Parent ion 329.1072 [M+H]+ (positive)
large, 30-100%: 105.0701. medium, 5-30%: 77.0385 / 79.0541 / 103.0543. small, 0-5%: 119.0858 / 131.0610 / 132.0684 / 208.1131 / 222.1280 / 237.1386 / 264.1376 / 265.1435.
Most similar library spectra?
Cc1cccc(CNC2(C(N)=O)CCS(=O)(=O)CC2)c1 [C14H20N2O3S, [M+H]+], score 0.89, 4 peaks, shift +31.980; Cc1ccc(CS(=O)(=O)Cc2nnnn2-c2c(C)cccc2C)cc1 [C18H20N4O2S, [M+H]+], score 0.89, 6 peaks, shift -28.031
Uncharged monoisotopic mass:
328.0994
Predicted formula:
C16H16N4O2S
Q: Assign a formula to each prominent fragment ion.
105.0701 C8H9+; 103.0543 C8H7+; 79.0541 C6H7+; 77.0385 C6H5+
Diagnostic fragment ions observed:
77.0385 = phenyl
Compute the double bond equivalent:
11
Q: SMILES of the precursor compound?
c1cc(C)ccc1CS(=O)(=O)Cc1nnnn1-c1ccccc1
Instrument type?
Bruker timsTOF Pro 2
Collision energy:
20/40/60 eV combined
Collision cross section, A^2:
168.3
